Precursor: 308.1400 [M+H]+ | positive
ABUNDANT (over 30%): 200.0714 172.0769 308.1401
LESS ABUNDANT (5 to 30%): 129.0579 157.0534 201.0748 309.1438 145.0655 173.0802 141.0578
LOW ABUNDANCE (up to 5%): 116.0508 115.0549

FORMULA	C18H17N3O2
SMILES	COc1ccc2cc(C(=O)NCc3ccccn3)c(C)nc2c1
NAME	7-methoxy-2-methyl-N-[(pyridin-2-yl)methyl]quinoline-3-carboxamide
INSTRUMENT	Bruker timsTOF Pro 2
COLLISION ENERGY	stepped 20/40/60 eV
CCS	175.8
